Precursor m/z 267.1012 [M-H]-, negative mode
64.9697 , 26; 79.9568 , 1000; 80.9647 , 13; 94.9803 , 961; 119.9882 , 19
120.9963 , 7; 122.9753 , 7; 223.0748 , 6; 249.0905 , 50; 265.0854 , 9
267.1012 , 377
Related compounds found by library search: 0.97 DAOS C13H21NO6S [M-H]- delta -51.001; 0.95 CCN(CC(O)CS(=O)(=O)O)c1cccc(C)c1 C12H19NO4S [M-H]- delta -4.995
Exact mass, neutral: 268.1093
Possible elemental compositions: C11H21ClO5 (+2.7 ppm), C9H20N2O5S (-3.0 ppm), C10H21O6P (+3.4 ppm), C15H15F3O (+3.6 ppm), C13H12N6O (+4.5 ppm); 13 CHNOPSFCl formulas within 5 ppm
What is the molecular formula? C9H20N2O5S
Interpreted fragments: 249.0905 C9H17N2O4S-; 94.9803 CH3O3S-; 79.9568 O3S-
Class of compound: Diazinanes / Piperazines
Can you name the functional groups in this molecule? alcohol, tertiary amine, sulfonic acid, piperazine
Name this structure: HEPPSO
Best-matching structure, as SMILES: O=S(=O)(O)CC(O)CN1CCN(CCO)CC1
MS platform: Orbitrap ID-X
CE: NCE 45%
